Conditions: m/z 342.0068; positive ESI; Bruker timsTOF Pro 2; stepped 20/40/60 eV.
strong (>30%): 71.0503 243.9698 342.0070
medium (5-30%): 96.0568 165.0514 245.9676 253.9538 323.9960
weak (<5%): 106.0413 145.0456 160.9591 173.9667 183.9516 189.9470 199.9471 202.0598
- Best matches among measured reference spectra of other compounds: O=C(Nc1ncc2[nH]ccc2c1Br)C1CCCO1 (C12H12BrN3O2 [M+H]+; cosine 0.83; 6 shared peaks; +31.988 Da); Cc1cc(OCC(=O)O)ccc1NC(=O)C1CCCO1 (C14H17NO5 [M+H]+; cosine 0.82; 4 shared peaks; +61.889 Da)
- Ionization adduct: [M+H]+
- Monoisotopic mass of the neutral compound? 340.9987
- Suggest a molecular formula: C10H11BrF3N3O2
- What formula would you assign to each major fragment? 323.9960 C10H10BrF3N3O+, 253.9538 C6H4BrF3N3+, 243.9698 C5H6BrF3N3+, 71.0503 C4H7O+
- Propose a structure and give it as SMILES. O=C(Nc1nn(CC(F)(F)F)cc1Br)C1CCCO1
